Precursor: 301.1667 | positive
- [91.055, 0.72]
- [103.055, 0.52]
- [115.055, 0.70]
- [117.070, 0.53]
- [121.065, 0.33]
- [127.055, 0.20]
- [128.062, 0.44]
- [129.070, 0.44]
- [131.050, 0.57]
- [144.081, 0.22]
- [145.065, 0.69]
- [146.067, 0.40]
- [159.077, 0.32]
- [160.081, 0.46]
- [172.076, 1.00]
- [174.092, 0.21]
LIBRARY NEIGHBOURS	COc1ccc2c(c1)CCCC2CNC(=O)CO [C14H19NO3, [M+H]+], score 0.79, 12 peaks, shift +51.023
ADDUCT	[M+H]+
CANDIDATE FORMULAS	C16H20N4O2 (+2.7 ppm), C14H25N2O3P (-2.9 ppm), C8H24N6O4S (+4.8 ppm), C9H17FN10O (+7.8 ppm); 25 CHNOPSFCl formulas within 10 ppm
FORMULA	C16H20N4O2
FRAGMENTS	172.076 C11H10NO+; 145.065 C10H9O+; 131.050 C9H7O+; 115.055 C9H7+; 91.055 C7H7+
RDBE	9
SMILES	COc1ccc2c(c1)CC(C)N(C(=O)c1cn(C)nn1)C2C
INSTRUMENT	Bruker timsTOF Pro 2
COLLISION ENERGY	60 eV
CCS	170.4
